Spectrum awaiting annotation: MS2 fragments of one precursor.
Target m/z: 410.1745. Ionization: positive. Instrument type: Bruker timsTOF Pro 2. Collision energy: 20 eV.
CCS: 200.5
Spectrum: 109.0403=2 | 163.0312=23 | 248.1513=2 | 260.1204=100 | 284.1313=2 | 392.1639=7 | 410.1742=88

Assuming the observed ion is [M+H]+, M is 410.1745 - 1.0073 = 409.1672 Da.
Mass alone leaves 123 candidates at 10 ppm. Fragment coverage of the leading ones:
C19H27N3O5S +0.2 ppm, 100%
C17H21F2N7O3 -0.4 ppm, 100%
C20H20FN7O2 +2.4 ppm, 100%
Fragment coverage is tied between C20H20FN7O2 and C19H27N3O5S; the assignment is C20H20FN7O2 (+2.4 ppm, RDBE 14).
Fragment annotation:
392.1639 C20H19FN7O+, loss of water (H2O)
260.1204 C14H15FN3O+, loss of C6H6N4O
163.0312 C8H4FN2O+, loss of C12H17N5O
For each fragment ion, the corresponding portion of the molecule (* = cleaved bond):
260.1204 *C1CCCCCN1C(=O)c1cc(F)cc2[nH]cnc12
163.0312 *C(=O)c1cc(F)cc2[nH]cnc12
Verdict: 6-fluoro-4-{2-[5-(1-methyl-1H-pyrazol-4-yl)-1,2,4-oxadiazol-3-yl]azepane-1-carbonyl}-1H-1,3-benzodiazole, formula C20H20FN7O2, SMILES Cn1cc(-c2nc(C3CCCCCN3C(=O)c3cc(F)cc4[nH]cnc34)no2)cn1.
